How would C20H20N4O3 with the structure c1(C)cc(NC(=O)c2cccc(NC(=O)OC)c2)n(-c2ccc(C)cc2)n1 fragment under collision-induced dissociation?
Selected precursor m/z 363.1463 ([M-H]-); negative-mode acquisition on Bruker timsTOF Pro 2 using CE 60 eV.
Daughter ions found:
strong (>30%): 91.043 118.030
medium (5-30%): 212.083 185.075 331.117 121.029 331.128
